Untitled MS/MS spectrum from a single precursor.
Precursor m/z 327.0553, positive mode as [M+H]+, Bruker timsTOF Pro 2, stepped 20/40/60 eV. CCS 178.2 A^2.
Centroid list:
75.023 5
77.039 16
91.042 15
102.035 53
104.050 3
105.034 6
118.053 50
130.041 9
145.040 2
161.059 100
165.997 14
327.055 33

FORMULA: C15H10N4O3S
SMILES: N#Cc1cccc(S(=O)(=O)Nc2nnc(-c3ccccc3)o2)c1
